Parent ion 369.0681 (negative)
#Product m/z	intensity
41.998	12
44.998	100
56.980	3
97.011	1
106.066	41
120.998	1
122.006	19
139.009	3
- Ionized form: [M+HCOO]-
- MolecularFormula: C15H17ClN2O2S
- Structure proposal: c1ccc(NC(=O)NCC(OC)c2ccc(Cl)s2)c(C)c1
- MS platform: Orbitrap ID-X
- CE: 60% (normalized)
